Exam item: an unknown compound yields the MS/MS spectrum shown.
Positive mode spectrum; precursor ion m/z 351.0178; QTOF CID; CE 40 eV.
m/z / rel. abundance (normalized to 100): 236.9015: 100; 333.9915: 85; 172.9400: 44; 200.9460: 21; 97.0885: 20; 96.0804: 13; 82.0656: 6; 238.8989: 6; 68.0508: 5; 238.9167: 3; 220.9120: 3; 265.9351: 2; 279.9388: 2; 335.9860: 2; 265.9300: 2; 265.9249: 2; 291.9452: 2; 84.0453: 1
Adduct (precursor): [M+H]+
Which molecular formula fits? C12H16BrFN2O2S
Proper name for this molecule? 1-[1-(5-bromo-2-fluorobenzenesulfonyl)piperidin-4-yl]methanamine
Molecular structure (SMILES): Fc1ccc(Br)cc1S(=O)(=O)N1CCC(CN)CC1
